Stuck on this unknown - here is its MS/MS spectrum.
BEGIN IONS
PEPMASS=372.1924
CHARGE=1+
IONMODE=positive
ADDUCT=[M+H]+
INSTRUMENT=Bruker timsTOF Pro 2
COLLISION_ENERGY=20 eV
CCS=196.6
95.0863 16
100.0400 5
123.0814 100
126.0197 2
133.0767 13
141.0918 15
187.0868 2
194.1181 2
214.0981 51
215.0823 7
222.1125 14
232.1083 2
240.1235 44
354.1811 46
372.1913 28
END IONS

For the [M+H]+ case the neutral comes to 372.1924 - 1.0073 = 371.1851 Da.
61 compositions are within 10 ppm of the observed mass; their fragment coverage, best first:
C20H25N3O4 +1.7 ppm, 100%
C18H30NO5P -2.8 ppm, 100%
C19H30ClNO4 -3.3 ppm, 100%
C16H32F2NO2PS -2.2 ppm, 99%
Candidate C20H25N3O4 preferred (+1.7 ppm, RDBE 10); candidates such as C18H30NO5P achieve the same coverage only with more heteroatom kinds.
Explaining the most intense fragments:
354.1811 C20H24N3O3+, loss of water (H2O)
214.0981 C12H12N3O+, loss of C8H14O3
141.0918 C8H13O2+, loss of C12H13N3O2
123.0814 C8H11O+, loss of C12H15N3O3
95.0863 C7H11+, loss of C13H15N3O4
Putative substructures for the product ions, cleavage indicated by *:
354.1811 *C(=O)C1CCCCCC1NC(=O)CCc1nc(-c2ccc(C)cc2)no1
141.0918 *C1CCCCCC1C(=O)O
123.0814 *C(=O)C1CCCCCC1*
95.0863 *C1CCCCCC1*
It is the C20H25N3O4 compound drawn as c1(-c2noc(CCC(=O)NC3CCCCCC3C(=O)O)n2)ccc(C)cc1.
Exact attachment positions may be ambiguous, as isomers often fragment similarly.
